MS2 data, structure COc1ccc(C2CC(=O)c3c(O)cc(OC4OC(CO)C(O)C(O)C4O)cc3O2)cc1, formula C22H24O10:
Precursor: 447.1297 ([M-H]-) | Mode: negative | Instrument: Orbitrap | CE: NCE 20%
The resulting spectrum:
W [below 5%]:
339.088, 389.089
M [5-30%]:
309.076, 447.129, 327.086
S [above 30% of base peak]:
285.076
